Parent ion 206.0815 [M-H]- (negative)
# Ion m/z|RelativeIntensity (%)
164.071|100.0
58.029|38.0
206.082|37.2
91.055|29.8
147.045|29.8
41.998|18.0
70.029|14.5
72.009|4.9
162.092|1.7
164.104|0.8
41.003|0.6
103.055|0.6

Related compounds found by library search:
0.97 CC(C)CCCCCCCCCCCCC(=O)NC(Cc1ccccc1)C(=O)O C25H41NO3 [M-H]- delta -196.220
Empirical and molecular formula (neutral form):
C11H13NO3
Which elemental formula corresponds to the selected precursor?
C11H12NO3-
Assign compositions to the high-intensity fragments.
164.071 C9H10NO2-, 147.045 C9H7O2-, 91.055 C7H7-, 58.029 C2H4NO-, 41.998 CNO-
Losses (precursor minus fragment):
C2H2O (ketene) to 164.071
Class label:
Amino acids, peptides, and analogues
Structure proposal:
CC(=O)NC(Cc1ccccc1)C(=O)O
Compound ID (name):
N-Acetyl-L-phenylalanine
Anyone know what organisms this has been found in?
Caenorhabditis elegans
Which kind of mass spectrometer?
Orbitrap ID-X
Which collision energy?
NCE 20/30/60 merged
